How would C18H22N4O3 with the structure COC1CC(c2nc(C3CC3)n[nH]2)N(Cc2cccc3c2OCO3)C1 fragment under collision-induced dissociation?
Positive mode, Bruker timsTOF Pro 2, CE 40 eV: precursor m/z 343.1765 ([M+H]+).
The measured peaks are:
77.0396 ; intensité 3
79.0554 ; intensité 2
135.0448 ; intensité 100
175.0986 ; intensité 7
234.1131 ; intensité 6
Collision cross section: 178.5
